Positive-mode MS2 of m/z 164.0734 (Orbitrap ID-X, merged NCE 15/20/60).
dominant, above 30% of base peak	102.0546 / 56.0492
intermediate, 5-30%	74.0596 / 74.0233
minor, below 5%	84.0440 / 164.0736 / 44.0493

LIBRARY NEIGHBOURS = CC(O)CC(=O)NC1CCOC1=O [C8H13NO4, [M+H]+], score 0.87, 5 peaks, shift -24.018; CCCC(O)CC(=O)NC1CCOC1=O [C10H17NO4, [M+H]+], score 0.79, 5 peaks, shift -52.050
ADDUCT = [M]+
FORMULA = C6H14NO2S+
PRECURSOR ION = C6H14NO2S+
FRAGMENTS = 102.0546 C4H8NO2+; 84.0440 C4H6NO+; 74.0596 C3H8NO+; 74.0233 C2H4NO2+; 56.0492 C3H6N+
SMILES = C[S+](C)CCC(N)C(=O)O
NAME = S-Methyl-L-methionine
MAIN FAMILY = Brassicaceae
